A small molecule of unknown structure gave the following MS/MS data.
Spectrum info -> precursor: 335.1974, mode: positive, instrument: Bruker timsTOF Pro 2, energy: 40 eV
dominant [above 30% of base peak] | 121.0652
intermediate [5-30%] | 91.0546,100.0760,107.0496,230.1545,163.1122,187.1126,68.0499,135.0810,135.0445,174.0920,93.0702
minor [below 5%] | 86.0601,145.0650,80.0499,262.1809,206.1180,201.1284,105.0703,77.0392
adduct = [M+H]+
fragments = 230.1545 C15H20NO+; 163.1122 C11H15O+; 135.0810 C9H11O+; 135.0445 C8H7O2+; 107.0496 C7H7O+; 100.0760 C5H10NO+; 91.0546 C7H7+; 68.0499 C4H6N+
formula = C18H26N2O4
smiles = c1(C(C)(C)C)ccccc1OCC(=O)N1CC(OC)CC1C(N)=O
name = (2S,4S)-1-[2-(2-tert-butylphenoxy)acetyl]-4-methoxypyrrolidine-2-carboxamide
